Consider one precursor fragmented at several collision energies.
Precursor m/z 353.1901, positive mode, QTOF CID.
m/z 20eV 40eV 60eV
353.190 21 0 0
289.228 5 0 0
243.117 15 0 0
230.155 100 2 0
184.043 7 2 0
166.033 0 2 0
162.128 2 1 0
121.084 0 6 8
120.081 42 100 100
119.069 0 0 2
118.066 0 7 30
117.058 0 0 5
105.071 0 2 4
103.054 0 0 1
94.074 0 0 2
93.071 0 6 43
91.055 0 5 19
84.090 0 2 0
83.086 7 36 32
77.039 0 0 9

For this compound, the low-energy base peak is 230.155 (C15H20NO+) and the high-energy base peak is 120.081 (C8H10N+).
Adduct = [M+H]+
Formula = C18H28N2O3S
Smiles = C1(C(=O)NCc2ccccc2CS(=O)(=O)NC(C)C)CCCCC1
